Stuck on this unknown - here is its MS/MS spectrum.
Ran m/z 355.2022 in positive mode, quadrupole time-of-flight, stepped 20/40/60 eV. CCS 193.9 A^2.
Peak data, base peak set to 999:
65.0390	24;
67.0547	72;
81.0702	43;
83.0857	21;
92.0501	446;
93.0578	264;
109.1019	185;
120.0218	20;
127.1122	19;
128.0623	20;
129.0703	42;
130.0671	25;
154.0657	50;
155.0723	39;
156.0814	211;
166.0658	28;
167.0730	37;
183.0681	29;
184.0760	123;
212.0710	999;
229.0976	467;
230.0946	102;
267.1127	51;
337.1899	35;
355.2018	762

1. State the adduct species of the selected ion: [M+H]+
2. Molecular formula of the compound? C21H26N2O3
3. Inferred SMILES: CC(C)C1CC(NC(=O)c2cccc(OCc3cccnc3)c2)CCO1
